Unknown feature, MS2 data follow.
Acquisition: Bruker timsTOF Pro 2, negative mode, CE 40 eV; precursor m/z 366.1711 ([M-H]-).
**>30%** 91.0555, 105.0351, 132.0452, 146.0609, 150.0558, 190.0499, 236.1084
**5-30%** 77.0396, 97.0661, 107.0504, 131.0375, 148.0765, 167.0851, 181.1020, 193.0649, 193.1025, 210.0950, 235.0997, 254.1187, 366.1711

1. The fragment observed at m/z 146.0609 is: C9H8NO-
2. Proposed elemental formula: C22H25NO4
3. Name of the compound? 3-{2-[2-(cyclopentyloxy)-2-phenylacetamido]ethyl}benzoic acid
4. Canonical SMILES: C(=O)(NCCc1cccc(C(=O)O)c1)C(OC1CCCC1)c1ccccc1
